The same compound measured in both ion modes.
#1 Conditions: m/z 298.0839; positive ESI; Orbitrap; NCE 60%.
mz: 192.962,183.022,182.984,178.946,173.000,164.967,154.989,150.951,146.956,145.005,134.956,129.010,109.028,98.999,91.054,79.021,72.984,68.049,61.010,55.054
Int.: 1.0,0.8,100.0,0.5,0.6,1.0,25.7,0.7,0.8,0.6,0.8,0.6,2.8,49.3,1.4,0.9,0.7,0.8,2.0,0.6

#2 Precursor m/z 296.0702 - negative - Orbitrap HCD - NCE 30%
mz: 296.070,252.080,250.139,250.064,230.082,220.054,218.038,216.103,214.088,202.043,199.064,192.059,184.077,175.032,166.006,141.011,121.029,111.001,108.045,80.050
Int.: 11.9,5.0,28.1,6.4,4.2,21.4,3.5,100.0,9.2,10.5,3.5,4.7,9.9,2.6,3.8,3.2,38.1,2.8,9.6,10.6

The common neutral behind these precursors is 297.0766 from 298.0839 as [M+H]+; 297.0775 from 296.0702 as [M-H]-.
Which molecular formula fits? C14H16ClNO4
Which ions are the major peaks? from the [M-H]- precursor, 220.054 C12H11ClNO-, 216.103 C13H14NO2-, 202.043 C12H9ClN-, 121.029 C7H5O2-, 80.050 C5H6N-
Best-matching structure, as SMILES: c1cc(C(=O)O)cc(Cl)c1C(=O)N1CCC(OC)CC1
